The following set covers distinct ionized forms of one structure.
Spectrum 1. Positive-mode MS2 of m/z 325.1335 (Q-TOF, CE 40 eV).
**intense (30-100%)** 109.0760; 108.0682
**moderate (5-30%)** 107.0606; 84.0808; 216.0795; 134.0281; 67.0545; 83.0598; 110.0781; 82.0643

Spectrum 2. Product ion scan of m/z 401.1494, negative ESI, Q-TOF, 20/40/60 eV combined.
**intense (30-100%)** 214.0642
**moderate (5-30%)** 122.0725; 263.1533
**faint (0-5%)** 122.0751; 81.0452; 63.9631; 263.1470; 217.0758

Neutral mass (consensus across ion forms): 356.1524 from 325.1335 as [M+H-CH3OH]+, 356.1512 from 401.1494 as [M+HCOO]-
formula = C15H24N4O4S
fragments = from the [M+H-CH3OH]+ precursor, 216.0795 C8H14N3O2S+, 109.0760 C6H9N2+, 108.0682 C6H8N2+, 107.0606 C6H7N2+, 84.0808 C5H10N+
name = N-[(1-methoxycyclobutyl)methyl]-3-(1-methyl-1H-pyrazol-4-yl)-1,1-dioxo-1lambda6-thiomorpholine-4-carboxamide
smiles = COC1(CNC(=O)N2CCS(=O)(=O)CC2c2cnn(C)c2)CCC1
